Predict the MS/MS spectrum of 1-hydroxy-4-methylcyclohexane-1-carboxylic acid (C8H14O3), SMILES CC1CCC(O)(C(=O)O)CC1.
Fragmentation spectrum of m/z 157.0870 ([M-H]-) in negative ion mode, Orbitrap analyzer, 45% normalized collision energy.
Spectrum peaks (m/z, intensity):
m/z: 111.0814; 109.0657; 69.0342; 157.0869; 81.0342
Abund: 100; 71; 8; 8; 3
assignment: C7H11O-; C7H9O-; C4H5O-; C8H13O3-; C5H5O-
